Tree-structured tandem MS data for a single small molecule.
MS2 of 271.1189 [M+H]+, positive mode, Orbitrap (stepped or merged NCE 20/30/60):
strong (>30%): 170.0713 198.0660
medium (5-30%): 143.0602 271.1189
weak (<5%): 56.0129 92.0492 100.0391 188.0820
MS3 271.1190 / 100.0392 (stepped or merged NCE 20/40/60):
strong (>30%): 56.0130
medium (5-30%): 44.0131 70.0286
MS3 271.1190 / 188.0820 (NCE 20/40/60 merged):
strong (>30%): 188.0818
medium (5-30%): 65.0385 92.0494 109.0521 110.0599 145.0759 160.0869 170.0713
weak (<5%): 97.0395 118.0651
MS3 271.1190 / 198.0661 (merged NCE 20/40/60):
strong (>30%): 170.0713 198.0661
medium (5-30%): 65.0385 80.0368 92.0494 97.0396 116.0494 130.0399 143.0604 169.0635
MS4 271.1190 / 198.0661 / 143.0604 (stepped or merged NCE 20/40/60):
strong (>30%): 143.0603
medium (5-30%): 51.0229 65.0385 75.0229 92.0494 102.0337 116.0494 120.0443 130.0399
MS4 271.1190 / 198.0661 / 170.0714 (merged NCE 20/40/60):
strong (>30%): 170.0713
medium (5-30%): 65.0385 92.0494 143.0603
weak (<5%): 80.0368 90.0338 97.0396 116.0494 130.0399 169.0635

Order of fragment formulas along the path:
C14H15N4O2+, minus C10H9N3 gives C4H6NO2+
C14H15N4O2+, minus C3H7NO gives C11H8N3O+, minus C2HNO gives C9H7N2+
C14H15N4O2+, minus C3H7NO gives C11H8N3O+, minus CO gives C10H8N3+
{"formula": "C14H14N4O2", "smiles": "C1(O)CN(C(=O)c2cccc(Nc3ncccn3)c2)C1"}
